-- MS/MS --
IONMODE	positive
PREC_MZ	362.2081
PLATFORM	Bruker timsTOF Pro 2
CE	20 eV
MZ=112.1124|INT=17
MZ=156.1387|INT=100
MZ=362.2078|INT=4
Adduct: [M+H]+
Formula: C19H27N3O4
Fragments: 156.1387 C9H18NO+, 112.1124 C7H14N+
Smiles: COc1ccc(-c2noc(CN3CCCCCC3CCO)n2)c(OC)c1
